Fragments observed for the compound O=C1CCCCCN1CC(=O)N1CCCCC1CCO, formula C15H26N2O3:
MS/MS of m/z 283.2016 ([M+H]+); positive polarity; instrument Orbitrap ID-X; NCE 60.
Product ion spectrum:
#m/z	INTENSITY [%]
98.0961	100
126.0910	48
44.0493	13
130.1224	10
112.1117	3
69.0696	2
154.0860	2
55.0540	2
56.0493	2
